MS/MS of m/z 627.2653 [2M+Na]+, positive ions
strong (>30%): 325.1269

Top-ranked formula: C15H18N4O3
Candidate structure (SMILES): COc1nc(C)ccc1C(=O)NC1CC(O)C1n1cccn1
Identify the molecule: N-[(1S,2R,3R)-3-hydroxy-2-(1H-pyrazol-1-yl)cyclobutyl]-2-methoxy-6-methylpyridine-3-carboxamide
Instrument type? Bruker timsTOF Pro 2
Which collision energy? 60 eV
CCS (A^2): 252.8
